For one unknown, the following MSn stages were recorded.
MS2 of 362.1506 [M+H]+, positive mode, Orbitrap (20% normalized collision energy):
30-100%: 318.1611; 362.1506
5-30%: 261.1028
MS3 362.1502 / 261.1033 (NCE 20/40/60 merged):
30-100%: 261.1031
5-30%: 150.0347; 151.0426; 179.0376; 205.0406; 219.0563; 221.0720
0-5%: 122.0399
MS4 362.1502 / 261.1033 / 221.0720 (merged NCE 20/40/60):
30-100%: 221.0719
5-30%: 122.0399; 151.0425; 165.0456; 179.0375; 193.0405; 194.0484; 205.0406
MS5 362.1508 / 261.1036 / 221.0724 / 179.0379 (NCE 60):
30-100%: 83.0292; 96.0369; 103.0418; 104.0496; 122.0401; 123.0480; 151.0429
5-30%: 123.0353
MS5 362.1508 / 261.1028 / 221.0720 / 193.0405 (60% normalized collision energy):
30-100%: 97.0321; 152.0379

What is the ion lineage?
C18H21FN3O4+, minus C4H7NO2 gives C14H14FN2O2+, minus C3H4 gives C11H10FN2O2+, minus C2H4N gives C9H6FNO2+
FORMULA: C18H20FN3O4
NAME: Levofloxacin
SMILES: CC1COc2c(N3CCN(C)CC3)c(F)cc3c(=O)c(C(=O)O)cn1c23
